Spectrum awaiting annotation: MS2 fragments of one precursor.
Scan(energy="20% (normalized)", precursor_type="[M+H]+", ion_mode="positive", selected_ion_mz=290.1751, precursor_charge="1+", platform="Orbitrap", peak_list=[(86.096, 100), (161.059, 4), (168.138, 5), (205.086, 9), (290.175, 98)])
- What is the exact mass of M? 289.1678
- Parent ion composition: C17H24NO3+
- Which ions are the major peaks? 205.086 C12H13O3+; 168.138 C10H18NO+; 161.059 C10H9O2+; 86.096 C5H12N+
- Assignment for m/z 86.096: C5H12N+
- In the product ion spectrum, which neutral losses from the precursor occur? C5H11N (piperidine) to 205.086
- What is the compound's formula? C17H23NO3
- RDB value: 7
- Chemotaxonomic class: Organoheterocyclic compounds / Benzodioxoles
- Biosynthesis-based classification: Alkaloids > Lysine alkaloids > Piperidine alkaloids
- What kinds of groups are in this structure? amide; benzene ring; piperidine
- Compound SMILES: O=C(CCCCc1ccc2c(c1)OCO2)N1CCCCC1
- Name: Tetrahydropiperine
- Isolated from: Piper tuberculatum, Piper swartzianum, Piper longum
